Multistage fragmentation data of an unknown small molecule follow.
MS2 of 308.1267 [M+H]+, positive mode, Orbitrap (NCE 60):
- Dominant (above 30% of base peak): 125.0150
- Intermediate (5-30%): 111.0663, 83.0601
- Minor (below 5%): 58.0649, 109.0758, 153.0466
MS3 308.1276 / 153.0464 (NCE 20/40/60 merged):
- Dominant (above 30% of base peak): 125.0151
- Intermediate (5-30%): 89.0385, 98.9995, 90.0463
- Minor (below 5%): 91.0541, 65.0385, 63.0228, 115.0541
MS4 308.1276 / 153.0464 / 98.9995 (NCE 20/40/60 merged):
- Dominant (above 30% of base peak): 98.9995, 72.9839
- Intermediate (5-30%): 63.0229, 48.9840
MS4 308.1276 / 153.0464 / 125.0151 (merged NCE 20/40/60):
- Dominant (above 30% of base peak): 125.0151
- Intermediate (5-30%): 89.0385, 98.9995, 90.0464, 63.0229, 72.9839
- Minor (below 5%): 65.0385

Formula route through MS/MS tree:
C14H19ClN5O+, minus C5H9N5O gives C9H10Cl+, minus C4H6 gives C5H4Cl+
C14H19ClN5O+, minus C5H9N5O gives C9H10Cl+, minus C2H4 gives C7H6Cl+
Formula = C14H18ClN5O
Smiles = CC(Cc1ccccc1Cl)C(=O)NC(C)(C)c1nn[nH]n1
